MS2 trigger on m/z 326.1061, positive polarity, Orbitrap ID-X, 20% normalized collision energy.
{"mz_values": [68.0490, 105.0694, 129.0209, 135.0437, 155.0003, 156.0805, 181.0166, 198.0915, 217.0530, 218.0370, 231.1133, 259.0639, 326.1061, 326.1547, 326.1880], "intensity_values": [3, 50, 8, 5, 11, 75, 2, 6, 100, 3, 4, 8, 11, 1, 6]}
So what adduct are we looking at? [M+H]+. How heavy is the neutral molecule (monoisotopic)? 325.0982. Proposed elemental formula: C18H16ClN3O. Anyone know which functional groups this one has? amide; benzene ring; pyridine; aryl chloride. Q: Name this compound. EiM08-39230. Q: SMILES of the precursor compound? O=C(CC(c1ccccc1)n1cccc1)Nc1ccc(Cl)nc1.
